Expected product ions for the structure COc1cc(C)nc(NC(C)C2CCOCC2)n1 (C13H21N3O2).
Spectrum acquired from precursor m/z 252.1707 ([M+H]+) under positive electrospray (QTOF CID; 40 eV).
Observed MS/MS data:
67.029 47
67.054 67 C5H7+
69.070 68 C5H9+
84.044 827
95.086 163 C7H11+
108.056 138 C5H6N3+
123.056 260 C6H7N2O+
140.082 999 C6H10N3O+
Collision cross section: 157.4
